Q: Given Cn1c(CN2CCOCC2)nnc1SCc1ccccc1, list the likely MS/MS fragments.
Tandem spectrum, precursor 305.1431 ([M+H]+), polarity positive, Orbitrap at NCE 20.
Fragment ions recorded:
Mz <- c(100.075, 305.143, 91.054, 218.074)
intensity <- c(100, 69, 47, 25)
assignment <- c("C5H10NO+", "C15H21N4OS+", "C7H7+", "C11H12N3S+")
